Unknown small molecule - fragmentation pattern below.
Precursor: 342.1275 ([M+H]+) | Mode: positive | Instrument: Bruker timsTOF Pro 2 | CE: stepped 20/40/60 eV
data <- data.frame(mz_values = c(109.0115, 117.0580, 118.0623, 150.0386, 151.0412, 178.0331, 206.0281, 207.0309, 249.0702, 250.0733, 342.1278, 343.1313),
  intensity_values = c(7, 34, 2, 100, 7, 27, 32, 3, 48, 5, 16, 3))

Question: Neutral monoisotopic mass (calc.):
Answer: 341.1198
Question: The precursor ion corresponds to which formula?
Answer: C18H20N3O2S+
Question: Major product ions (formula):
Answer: 249.0702 C12H13N2O2S+; 206.0281 C10H8NO2S+; 178.0331 C9H8NOS+; 150.0386 C8H8NS+; 117.0580 C8H7N+; 109.0115 C6H5S+
Question: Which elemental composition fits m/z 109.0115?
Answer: C6H5S+
Question: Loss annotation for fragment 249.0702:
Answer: C6H7N
Question: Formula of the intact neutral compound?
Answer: C18H19N3O2S
Question: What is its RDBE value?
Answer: 11
Question: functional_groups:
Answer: amide, lactam, aniline nitrogen, thioether, benzene ring
Question: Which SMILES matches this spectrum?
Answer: O=C(CN1C(=O)CSc2ccccc21)NCCNc1ccccc1
